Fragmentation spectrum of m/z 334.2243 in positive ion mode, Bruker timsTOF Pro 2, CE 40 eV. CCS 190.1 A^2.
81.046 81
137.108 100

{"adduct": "[M+H]+", "neutral_mass": "333.2165", "formula": "C17H27N5O2", "smiles": "CCn1cc(OC2CN(Cc3cnn(CC(C)C)c3)CC2O)cn1"}
